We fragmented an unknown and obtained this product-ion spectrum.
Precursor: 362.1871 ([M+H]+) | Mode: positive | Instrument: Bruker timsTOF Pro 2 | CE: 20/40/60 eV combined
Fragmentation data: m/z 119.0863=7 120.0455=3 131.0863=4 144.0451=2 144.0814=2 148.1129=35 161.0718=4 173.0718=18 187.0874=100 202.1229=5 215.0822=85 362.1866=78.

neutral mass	361.1790
precursor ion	C22H24N3O2+
fragments	215.0822 C12H11N2O2+, 187.0874 C11H11N2O+, 148.1129 C10H14N+
formula	C22H23N3O2
rdbe	13
groups	amide; benzene ring; pyrimidine
smiles	c12c(C)cccc1CN(C(=O)CCCc1nc3ccccc3c(=O)[nH]1)CC2
name	2-[4-(5-methyl-1,2,3,4-tetrahydroisoquinolin-2-yl)-4-oxobutyl]-3,4-dihydroquinazolin-4-one
